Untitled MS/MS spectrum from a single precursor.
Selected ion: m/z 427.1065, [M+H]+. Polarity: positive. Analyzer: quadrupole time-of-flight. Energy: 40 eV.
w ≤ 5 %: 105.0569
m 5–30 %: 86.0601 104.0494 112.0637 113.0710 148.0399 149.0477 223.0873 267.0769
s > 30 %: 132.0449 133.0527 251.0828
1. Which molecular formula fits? C20H18N4O5S
2. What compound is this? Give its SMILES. Cc1noc(NS(=O)(=O)c2ccc(NC(=O)COc3ccccc3C#N)cc2)c1C
